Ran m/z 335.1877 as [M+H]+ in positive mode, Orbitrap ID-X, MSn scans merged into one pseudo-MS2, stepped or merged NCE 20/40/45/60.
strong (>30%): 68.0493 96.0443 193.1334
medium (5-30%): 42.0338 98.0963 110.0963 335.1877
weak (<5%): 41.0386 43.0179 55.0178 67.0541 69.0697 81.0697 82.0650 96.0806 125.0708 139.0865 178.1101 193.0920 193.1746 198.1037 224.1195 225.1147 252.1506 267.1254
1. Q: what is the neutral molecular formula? C17H23FN4O2
2. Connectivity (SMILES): Cc1nc(C)c(F)c(OCC2CCN(Cc3cc(C)no3)CC2)n1
